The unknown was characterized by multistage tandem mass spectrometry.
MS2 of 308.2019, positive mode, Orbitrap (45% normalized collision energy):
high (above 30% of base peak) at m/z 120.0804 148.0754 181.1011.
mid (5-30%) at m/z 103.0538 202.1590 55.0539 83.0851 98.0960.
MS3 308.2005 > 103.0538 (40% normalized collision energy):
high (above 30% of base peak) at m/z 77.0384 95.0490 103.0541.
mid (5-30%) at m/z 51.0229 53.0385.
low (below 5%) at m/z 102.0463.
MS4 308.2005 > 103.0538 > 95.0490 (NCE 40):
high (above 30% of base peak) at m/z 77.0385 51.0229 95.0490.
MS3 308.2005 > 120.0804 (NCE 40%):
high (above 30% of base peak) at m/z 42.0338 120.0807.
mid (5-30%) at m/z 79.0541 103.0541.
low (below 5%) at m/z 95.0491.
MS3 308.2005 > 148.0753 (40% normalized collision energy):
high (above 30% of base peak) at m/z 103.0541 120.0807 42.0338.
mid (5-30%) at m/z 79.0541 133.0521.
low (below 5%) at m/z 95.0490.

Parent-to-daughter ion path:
C21H26NO+ -(C13H19NO)-> C8H7+
C21H26NO+ -(C13H16O)-> C8H10N+
C21H26NO+ -(C12H16)-> C9H10NO+
Q: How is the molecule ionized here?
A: [M+H]+
Q: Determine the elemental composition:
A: C21H25NO
Q: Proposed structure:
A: CC(C(=O)NC1CCCCC1)(c1ccccc1)c1ccccc1
